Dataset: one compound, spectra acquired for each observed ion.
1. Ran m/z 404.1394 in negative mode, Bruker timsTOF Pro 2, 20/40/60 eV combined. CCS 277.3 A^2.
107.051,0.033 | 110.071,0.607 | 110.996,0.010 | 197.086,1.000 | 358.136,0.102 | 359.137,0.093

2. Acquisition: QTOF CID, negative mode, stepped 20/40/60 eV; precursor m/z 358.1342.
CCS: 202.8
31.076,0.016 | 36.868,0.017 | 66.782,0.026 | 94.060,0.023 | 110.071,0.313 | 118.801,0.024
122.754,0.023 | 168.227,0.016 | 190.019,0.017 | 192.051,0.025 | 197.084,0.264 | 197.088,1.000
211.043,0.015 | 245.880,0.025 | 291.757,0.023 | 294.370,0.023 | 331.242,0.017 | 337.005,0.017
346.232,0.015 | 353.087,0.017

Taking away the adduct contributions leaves 359.1412 from 404.1394 as [M+HCOO]-, 359.1415 from 358.1342 as [M-H]-.
1. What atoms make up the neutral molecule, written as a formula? C17H21N5O2S
2. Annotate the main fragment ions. from the [M+HCOO]- precursor, 358.136 C17H20N5O2S-; 197.086 C8H13N4S-; 110.071 C5H8N3-; 107.051 C7H7O-
3. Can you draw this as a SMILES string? CCc1nsc(N2CCN(C(=O)NC3COc4ccccc43)CC2)n1
